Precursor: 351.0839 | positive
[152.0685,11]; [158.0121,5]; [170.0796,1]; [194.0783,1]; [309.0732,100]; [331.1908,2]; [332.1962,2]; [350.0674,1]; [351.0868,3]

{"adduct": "[M+H]+", "formula": "C13H14ClF3N4O2", "neutral_losses": "C2H2O (ketene) to 309.0732", "groups": "amide, piperidine, pyrimidine, trifluoromethyl, aryl chloride", "smiles": "FC(F)(F)C1CCC(NC(=O)c2ncncc2Cl)CN1C(C)=O", "instrument": "Bruker timsTOF Pro 2", "collision_energy": "20 eV", "ccs": "172.5"}
